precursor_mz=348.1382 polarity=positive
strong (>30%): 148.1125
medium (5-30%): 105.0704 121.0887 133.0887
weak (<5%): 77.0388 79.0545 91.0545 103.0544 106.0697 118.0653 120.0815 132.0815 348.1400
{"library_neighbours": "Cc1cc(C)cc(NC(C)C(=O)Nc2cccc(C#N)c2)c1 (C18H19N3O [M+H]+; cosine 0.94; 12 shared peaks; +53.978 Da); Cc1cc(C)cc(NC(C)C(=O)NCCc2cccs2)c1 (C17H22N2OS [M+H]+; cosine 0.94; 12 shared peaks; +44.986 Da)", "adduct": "[M+H]+", "formula": "C17H21N3O3S", "fragments": "148.1125 C10H14N+; 133.0887 C9H11N+; 105.0704 C8H9+", "smiles": "Cc1ccc(C)c(NC(C)C(=O)Nc2cccc(S(N)(=O)=O)c2)c1", "instrument": "Bruker timsTOF Pro 2", "collision_energy": "20/40/60 eV combined", "ccs": "179.3"}
